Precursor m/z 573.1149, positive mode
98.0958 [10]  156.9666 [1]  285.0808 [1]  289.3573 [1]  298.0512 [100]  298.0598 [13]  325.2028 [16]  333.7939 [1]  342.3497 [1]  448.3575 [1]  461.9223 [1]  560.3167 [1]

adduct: [2M+Na]+
neutral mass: 275.0616
formula: C14H13NO3S
fragments: 298.0512 C14H13NNaO3S+
smiles: O=C(O)C1CCCN1C(=O)c1cc2ccccc2s1
instrument: Bruker timsTOF Pro 2
collision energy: 20/40/60 eV combined
ccs: 228.7
